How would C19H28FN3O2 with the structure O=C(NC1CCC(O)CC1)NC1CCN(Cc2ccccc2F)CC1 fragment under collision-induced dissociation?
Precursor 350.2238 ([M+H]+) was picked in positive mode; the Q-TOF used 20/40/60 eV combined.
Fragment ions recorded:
350.2248 76
235.1248 26
209.1454 15
192.1190 46
109.0453 100
83.0299 4
CCS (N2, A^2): 187.5
